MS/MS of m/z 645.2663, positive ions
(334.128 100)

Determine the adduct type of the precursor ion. [2M+Na]+
What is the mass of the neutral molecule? 311.1382
Composition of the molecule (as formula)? C16H17N5O2
What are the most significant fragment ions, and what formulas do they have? 334.128 C16H17N5NaO2+
Which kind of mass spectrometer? Bruker timsTOF Pro 2
Which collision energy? 40 eV
Collision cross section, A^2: 272.7
